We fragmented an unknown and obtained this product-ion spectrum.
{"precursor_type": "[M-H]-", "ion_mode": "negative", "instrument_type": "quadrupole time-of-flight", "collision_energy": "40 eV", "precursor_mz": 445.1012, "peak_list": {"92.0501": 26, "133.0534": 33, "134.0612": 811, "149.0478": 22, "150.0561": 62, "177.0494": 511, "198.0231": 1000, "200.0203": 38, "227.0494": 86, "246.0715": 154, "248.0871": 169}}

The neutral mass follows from [M-H]- as 445.1012 + 1.0073 = 446.1085 Da.
formula_candidates=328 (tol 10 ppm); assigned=C20H22N4O4S2; error=+0.5 ppm; rdbe=12
The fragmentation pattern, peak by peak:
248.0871 C12H14N3OS-, loss of C8H7NO3S
246.0715 C12H12N3OS-, loss of C8H9NO3S
227.0494 C9H11N2O3S-, loss of C11H10N2OS
198.0231 C8H8NO3S-, loss of C12H13N3OS
177.0494 C9H9N2S-, loss of C11H12N2O4S
134.0612 C8H8NO-, loss of C12H13N3O3S2
Substructures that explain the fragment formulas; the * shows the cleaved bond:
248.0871 *N(C)CC(=O)Nc1nc2c(C)cc(C)cc2s1
246.0715 *N(C)CC(=O)Nc1nc2c(C)cc(C)cc2s1
227.0494 *N(C)S(=O)(=O)c1ccc(NC(C)=O)cc1
198.0231 *S(=O)(=O)c1ccc(NC(C)=O)cc1
On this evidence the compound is N-(4,6-dimethyl-1,3-benzothiazol-2-yl)-2-(N-methyl-4-acetamidobenzenesulfonamido)acetamide (C20H22N4O4S2), SMILES CC(=O)Nc1ccc(S(=O)(=O)N(C)CC(=O)Nc2nc3c(C)cc(C)cc3s2)cc1.
